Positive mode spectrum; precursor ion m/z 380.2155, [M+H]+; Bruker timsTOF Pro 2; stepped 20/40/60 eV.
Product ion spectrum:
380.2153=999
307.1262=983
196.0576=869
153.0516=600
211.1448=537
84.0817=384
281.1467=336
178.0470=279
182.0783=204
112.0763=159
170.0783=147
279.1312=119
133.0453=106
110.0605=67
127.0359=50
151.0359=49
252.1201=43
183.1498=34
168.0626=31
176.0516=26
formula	C20H27F2N3O2
smiles	Fc1cc(F)c2c(c1)CN(C(=O)C1CCCN(C(=O)NCC(C)C)C1)CC2
